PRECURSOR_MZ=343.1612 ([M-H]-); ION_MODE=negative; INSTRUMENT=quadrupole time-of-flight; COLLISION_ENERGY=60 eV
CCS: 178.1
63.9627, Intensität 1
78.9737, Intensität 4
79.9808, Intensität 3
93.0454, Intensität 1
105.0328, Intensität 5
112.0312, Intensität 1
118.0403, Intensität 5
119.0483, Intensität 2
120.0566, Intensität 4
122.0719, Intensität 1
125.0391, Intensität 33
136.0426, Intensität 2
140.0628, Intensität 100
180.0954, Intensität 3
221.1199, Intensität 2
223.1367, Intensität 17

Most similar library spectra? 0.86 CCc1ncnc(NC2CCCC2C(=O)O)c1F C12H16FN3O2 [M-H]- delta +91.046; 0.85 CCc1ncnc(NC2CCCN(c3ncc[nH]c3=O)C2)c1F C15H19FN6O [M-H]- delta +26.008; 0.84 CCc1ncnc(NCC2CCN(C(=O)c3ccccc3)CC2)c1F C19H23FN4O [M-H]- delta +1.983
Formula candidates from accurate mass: C13H28O10 (+0.7 ppm), C15H25FN4O2S (+0.7 ppm), C12H27Cl2FN6 (+7.7 ppm), C11H21FN10S (+8.5 ppm); 50 CHNOPSFCl formulas within 10 ppm
Suggest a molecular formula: C15H25FN4O2S
What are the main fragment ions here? 223.1367 C11H16FN4-; 140.0628 C6H7FN3-; 118.0403 C6H4N3-
Which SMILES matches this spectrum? CCCCS(=O)(=O)N1CCC(CNc2ncnc(CC)c2F)C1
